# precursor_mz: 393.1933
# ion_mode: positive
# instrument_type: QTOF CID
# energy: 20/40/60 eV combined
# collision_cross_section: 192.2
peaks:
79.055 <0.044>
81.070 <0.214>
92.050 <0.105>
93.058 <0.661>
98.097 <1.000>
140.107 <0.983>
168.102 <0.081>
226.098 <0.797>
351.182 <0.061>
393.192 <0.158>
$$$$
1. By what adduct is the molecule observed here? [M+H]+
2. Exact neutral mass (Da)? 392.1848
3. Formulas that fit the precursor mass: C22H24N4O3 (+3.0 ppm), C13H27F3N4O6 (-5.7 ppm), C11H26F2N6O7 (+7.4 ppm); 90 CHNOPSFCl formulas within 10 ppm
4. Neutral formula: C22H24N4O3
5. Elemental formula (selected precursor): C22H25N4O3+
6. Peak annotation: 351.182 C20H23N4O2+; 226.098 C13H12N3O+; 140.107 C8H14NO+; 98.097 C6H12N+; 93.058 C6H7N+; 92.050 C6H6N+; 81.070 C6H9+; 79.055 C6H7+
7. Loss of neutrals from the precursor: C2H2O (ketene) to 351.182
8. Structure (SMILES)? CC(=O)NC(c1nc(-c2ccc(OCc3cccnc3)cc2)no1)C1CCCC1
